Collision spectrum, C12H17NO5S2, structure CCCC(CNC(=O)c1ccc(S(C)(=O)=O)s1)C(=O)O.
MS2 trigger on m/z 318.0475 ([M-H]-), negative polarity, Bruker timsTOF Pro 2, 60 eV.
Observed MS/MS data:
high (above 30% of base peak): [160.9741,97.9830,80.9808,78.9863]
low (below 5%): [145.9506,68.9809,63.9638]
CCS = 177.4
